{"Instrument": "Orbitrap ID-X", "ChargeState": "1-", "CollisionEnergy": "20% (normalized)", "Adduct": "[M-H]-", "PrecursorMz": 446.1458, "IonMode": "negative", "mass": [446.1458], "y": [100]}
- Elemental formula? C24H22FN5OS
- SMILES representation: O=C(Cc1c(Sc2cccc(F)c2)[nH]c2ccccc12)N1CCN(c2ncccn2)CC1
- Putative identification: 2-{2-[(3-FLUOROPHENYL)SULFANYL]-1H-INDOL-3-YL}-1-[4-(PYRIMIDIN-2-YL)PIPERAZIN-1-YL]ETHAN-1-ONE
